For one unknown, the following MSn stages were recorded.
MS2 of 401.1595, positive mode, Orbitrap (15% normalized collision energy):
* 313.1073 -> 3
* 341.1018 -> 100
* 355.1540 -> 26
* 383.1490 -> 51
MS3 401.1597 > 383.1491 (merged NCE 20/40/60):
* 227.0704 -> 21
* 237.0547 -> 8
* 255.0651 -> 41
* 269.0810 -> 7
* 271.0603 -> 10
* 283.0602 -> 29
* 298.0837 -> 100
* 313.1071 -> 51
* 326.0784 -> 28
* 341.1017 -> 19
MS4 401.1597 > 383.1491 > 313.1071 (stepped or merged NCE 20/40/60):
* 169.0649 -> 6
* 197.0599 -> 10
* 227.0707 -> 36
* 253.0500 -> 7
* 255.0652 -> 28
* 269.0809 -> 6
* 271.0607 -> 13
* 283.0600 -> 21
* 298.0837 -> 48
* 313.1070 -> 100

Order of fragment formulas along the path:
C22H25O7+ -(H2O)-> C22H23O6+ -(C4H6O)-> C18H17O5+
Q: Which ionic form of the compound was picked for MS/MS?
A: [M+H]+
Q: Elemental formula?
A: C22H24O7
Q: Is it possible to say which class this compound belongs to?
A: Phenylpropanoids and polyketides > Tannins
Q: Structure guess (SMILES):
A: COC1=C(OC)C(=O)C23C(=C1)CC(C)C2(C)C(O)c1cc2c(c(OC)c13)OCO2
Q: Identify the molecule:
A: Heteroclitin G
Q: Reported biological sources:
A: Kadsura heteroclita, Kadsura angustifolia, Kadsura philippinensis
